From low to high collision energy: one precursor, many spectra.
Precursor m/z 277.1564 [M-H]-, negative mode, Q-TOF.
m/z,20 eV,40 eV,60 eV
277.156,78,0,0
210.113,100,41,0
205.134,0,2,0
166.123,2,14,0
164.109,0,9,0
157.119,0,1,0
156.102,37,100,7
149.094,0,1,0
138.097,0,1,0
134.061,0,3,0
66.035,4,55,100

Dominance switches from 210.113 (C11H16NO3-) to 66.035 (C4H4N-) across the collision energy range.
Q: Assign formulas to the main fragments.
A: 210.113 C11H16NO3-; 166.123 C10H16NO-; 156.102 C8H14NO2-; 66.035 C4H4N-
Q: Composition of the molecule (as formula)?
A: C15H22N2O3
Q: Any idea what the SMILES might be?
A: O=C(O)CCC1CCCN(C(=O)CCn2cccc2)C1
Q: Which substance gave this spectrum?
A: 3-{1-[3-(1H-pyrrol-1-yl)propanoyl]piperidin-3-yl}propanoic acid
